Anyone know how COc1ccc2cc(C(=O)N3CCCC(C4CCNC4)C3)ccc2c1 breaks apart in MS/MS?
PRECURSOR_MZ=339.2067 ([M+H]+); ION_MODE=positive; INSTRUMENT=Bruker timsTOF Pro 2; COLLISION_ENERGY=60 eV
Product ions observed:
185.0609, 31 C12H9O2+; 157.0658, 100 C11H9O+; 142.0422, 51 C10H6O+; 128.0627, 10 C10H8+; 127.0550, 9 C10H7+; 114.0472, 10 C9H6+
CCS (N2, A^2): 187.5
